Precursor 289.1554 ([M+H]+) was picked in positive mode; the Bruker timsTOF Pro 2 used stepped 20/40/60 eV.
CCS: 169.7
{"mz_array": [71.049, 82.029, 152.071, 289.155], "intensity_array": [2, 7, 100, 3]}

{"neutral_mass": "288.1474", "candidate_formulas": "C16H20N2O3 (+2.5 ppm), C10H21N6O2P (+6.1 ppm), C11H20F4N2O2 (+7.1 ppm); 20 CHNOPSFCl formulas within 10 ppm", "formula": "C16H20N2O3", "fragments": "152.071 C8H10NO2+, 82.029 C4H4NO+", "smiles": "COc1ccc(C)cc1NC(=O)c1c(C)noc1C(C)C"}
